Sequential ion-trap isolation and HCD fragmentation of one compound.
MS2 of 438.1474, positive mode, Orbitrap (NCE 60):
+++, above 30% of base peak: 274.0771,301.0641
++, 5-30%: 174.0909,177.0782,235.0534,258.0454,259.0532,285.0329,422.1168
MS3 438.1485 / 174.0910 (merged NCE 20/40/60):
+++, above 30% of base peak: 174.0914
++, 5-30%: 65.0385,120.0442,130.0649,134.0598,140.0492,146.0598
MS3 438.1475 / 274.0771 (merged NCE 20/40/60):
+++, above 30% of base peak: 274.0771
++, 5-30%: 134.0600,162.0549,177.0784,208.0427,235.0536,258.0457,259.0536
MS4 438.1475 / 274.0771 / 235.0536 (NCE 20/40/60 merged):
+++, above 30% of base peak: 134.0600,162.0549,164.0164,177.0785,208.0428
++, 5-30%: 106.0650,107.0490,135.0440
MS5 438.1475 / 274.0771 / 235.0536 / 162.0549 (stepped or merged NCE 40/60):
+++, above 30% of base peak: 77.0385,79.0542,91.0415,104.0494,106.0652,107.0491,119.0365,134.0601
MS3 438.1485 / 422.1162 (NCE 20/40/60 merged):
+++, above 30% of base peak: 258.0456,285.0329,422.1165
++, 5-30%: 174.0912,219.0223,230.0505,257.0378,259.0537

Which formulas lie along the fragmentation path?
C23H24N3O4S+, minus C9H10NO2 gives C14H14N2O2S+, minus C3H3 gives C11H11N2O2S+, minus C2H3NS gives C9H8NO2+
C23H24N3O4S+, minus CH4 gives C22H20N3O4S+
- Which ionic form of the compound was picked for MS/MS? [M+H]+
- what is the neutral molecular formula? C23H23N3O4S
- Proposed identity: 2-[6-(3,4-DIMETHOXYPHENYL)IMIDAZO[2,1-B][1,3]THIAZOL-3-YL]-N-(2-ETHOXYPHENYL)ACETAMIDE
- Structure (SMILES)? CCOc1ccccc1NC(=O)Cc1csc2nc(-c3ccc(OC)c(OC)c3)cn12
